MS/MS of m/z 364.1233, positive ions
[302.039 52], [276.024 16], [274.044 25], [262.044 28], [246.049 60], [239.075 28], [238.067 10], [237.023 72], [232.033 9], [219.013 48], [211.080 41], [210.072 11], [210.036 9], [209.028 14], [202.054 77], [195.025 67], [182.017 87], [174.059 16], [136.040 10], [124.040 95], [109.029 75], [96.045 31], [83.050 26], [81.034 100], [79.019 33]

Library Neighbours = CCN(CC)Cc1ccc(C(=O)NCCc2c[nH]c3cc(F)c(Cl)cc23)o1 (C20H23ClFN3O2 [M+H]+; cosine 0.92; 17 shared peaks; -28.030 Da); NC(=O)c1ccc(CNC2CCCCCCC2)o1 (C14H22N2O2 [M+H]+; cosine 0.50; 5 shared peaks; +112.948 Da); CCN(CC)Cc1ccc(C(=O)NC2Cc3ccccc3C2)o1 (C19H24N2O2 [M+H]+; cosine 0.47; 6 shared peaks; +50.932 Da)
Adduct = [M+H]+
Formula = C18H19ClFN3O2
Fragments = 182.017 C9H6ClFN+; 124.040 C6H6NO2+; 109.029 C6H5O2+
Smiles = c1[nH]c2c(F)cc(Cl)cc2c1CCNC(=O)c1ccc(CN(C)C)o1
Instrument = Bruker timsTOF Pro 2
Collision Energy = 40 eV
Ccs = 178.1
